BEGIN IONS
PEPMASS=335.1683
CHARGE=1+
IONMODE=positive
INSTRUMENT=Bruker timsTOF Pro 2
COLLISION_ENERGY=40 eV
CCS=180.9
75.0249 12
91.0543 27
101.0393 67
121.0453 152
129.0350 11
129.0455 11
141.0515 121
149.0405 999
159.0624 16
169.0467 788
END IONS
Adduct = [M+H]+
Formula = C17H20F2N4O
Smiles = CC(F)(F)c1ccc(C(=O)N2CCCC(Cn3ccnn3)C2)cc1
